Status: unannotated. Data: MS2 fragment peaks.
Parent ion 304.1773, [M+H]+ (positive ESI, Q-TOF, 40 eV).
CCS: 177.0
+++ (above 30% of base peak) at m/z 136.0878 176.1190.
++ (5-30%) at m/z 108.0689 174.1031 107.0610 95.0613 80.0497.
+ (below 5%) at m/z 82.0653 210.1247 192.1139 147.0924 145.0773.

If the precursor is [M+H]+, then M = 304.1773 - 1.0073 = 303.1700 Da.
Entry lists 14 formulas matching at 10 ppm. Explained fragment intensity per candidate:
C15H21N5O2 +1.6 ppm, 100%
C12H22FN5O3 -2.1 ppm, 69%
C10H22ClN9 +4.5 ppm, 69%
C13H20F3N5 +9.7 ppm, 91%
Assigning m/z 210.1247 as C10H16N3O2+ works for C15H21N5O2; the same peak has no subformula in C13H20F3N5.
We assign C15H21N5O2, which fits the MS/MS peaks best (+1.6 ppm; RDBE = 8).
Here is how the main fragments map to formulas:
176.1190 C10H14N3+, loss of C5H8N2O2
174.1031 C10H12N3+, loss of C5H10N2O2
136.0878 C7H10N3+, loss of C8H12N2O2
108.0689 C6H8N2+, loss of C9H14N3O2
107.0610 C6H7N2+, loss of C9H15N3O2
95.0613 C5H7N2+, loss of C10H15N3O2
80.0497 C5H6N+, loss of C10H16N4O2
Annotation: CCn1cc(OC2CN(Cc3ncc(C)cn3)CC2O)cn1, C15H21N5O2
